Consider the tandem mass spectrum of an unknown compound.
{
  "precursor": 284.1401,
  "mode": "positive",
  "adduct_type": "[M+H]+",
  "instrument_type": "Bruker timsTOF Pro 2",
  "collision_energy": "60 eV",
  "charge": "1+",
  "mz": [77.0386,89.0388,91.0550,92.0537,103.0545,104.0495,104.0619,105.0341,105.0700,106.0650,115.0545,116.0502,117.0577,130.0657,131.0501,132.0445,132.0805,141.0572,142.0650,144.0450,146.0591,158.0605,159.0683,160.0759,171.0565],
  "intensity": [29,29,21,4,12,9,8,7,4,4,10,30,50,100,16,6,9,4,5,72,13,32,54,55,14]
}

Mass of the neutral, [M+H]+ basis: 284.1401 - 1.0073 = 283.1328 Da
Only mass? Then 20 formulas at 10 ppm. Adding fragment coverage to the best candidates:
C9H17N9S +0.2 ppm, 97%
C7H19FN7O2P +2.2 ppm, 83%
C16H17N3O2 +2.6 ppm, 99%
C11H18ClN7 +5.7 ppm, 98%
C9H14FN9O +8.1 ppm, 99%
Rather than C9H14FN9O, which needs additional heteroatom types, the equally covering C16H17N3O2 is selected (+2.6 ppm, RDBE 10).
Breaking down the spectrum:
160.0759 C10H10NO+, loss of C6H8N2O
159.0683 C10H9NO+, loss of C6H9N2O
158.0605 C10H8NO+, loss of C6H10N2O
144.0450 C9H6NO+, loss of C7H12N2O
130.0657 C9H8N+, loss of C7H10N2O2
117.0577 C8H7N+, loss of C8H11N2O2
116.0502 C8H6N+, loss of C8H12N2O2
Possible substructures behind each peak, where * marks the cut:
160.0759 *c1cc(=O)c2ccccc2n1C
159.0683 *c1cc(=O)c2ccccc2n1C
158.0605 *c1cc(=O)c2ccccc2n1C
144.0450 *c1cc(=O)c2ccccc2n1*
Final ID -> CCC(CC#N)NC(=O)c1cc(=O)c2ccccc2n1C | C16H17N3O2
Record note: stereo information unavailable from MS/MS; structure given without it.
